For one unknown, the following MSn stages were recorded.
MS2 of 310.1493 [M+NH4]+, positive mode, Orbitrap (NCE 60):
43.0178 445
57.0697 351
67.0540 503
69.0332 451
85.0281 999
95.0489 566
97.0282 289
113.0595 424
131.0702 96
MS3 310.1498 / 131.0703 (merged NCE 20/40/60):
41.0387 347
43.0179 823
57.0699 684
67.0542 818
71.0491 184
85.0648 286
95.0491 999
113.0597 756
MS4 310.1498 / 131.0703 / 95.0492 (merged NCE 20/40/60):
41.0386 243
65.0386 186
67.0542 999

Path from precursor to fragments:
C12H24NO8+, minus C6H13NO5 gives C6H11O3+, minus H4O2 gives C6H7O+
Q: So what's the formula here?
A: C12H20O8
Q: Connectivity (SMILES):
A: CC1(C)COC(=O)C1OC1OC(CO)C(O)C(O)C1O
Q: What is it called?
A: Pantoyl lactone glucoside
